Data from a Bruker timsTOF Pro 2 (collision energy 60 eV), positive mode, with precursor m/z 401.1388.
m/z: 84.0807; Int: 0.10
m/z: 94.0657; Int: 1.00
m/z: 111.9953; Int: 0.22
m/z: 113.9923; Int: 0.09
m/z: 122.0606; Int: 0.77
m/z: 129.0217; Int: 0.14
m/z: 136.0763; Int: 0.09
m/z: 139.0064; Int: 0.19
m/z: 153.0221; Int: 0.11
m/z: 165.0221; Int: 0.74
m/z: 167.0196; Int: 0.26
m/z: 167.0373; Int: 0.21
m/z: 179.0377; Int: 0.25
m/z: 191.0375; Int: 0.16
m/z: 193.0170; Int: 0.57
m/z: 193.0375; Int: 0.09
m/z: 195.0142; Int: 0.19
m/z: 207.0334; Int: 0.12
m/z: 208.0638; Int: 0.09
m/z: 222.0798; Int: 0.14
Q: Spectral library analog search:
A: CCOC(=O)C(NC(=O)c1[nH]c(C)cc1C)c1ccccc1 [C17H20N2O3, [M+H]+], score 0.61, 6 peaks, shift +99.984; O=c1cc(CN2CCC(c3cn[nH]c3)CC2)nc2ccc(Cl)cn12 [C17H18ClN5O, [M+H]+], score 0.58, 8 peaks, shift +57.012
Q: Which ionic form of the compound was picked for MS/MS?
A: [M+H]+
Q: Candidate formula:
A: C20H21ClN4O3
Q: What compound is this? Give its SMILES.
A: CCN(CC(=O)Nc1ccccc1OC)Cc1cc(=O)n2cc(Cl)ccc2n1
